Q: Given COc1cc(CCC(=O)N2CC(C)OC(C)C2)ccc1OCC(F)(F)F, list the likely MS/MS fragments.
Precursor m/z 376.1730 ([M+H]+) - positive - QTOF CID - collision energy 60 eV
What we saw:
tall: 98.0967 [C6H12N+]	107.0496 [C7H7O+]	219.0638 [C10H10F3O2+]. medium: 116.1074 [C6H14NO+]	135.0444 [C8H7O2+]	137.0604.
